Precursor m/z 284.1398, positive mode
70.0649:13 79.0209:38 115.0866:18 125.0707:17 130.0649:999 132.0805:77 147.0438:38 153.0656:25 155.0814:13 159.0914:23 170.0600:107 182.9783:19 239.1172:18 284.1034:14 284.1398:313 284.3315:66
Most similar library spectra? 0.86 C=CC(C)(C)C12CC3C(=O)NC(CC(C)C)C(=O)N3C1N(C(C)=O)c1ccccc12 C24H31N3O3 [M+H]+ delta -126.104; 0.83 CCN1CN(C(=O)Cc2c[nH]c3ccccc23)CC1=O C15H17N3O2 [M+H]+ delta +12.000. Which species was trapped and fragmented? [M+H]+. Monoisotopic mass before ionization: 283.1321. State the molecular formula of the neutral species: C16H17N3O2. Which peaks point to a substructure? 159.0914 = tryptophan immonium; 130.0649 = indolylmethyl (quinolinium). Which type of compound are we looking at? Organic acids and derivatives > Carboxylic acids and derivatives > Amino acids, peptides, and analogues. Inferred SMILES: O=C1NC(Cc2c[nH]c3ccccc23)C(=O)N2CCCC12. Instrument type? Orbitrap ID-X. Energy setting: NCE 20.
